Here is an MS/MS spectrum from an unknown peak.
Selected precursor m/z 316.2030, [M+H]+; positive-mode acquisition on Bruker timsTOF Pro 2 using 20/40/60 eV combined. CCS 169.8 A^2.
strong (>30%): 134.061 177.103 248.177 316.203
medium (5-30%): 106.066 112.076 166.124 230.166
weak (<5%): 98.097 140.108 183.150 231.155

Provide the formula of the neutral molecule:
C18H25N3O2
Connectivity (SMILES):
O=C(C1CC1)N1CCN(C(=O)CCc2cccnc2)C(C)(C)C1
